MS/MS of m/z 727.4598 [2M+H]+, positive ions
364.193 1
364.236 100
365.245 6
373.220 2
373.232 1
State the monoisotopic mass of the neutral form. 363.2270. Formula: C18H29N5O3. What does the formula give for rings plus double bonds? 7. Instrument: Bruker timsTOF Pro 2. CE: 20 eV. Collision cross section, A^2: 262.8.
